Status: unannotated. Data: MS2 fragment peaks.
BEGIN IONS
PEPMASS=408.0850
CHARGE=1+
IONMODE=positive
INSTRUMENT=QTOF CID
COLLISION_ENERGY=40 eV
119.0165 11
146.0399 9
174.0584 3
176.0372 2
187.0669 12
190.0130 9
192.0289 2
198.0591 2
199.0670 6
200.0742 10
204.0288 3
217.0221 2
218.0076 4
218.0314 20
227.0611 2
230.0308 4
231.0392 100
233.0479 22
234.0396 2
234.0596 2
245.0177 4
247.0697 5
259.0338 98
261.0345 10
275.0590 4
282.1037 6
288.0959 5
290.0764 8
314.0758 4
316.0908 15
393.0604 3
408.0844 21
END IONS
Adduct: [M+H]+
Neutral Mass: 407.0774
Precursor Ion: C18H19FN3O3S2+
Fragments: 316.0908 C16H15FN3OS+; 259.0338 C13H8FN2OS+; 231.0392 C12H8FN2S+
Formula: C18H18FN3O3S2
Rdbe: 11
Groups: amide, sulfone, benzene ring, thiophene, pyrazole, aryl fluoride
Smiles: Cc1nn(-c2ccc(F)cc2)c2sc(C(=O)N(C)C3CCS(=O)(=O)C3)cc12
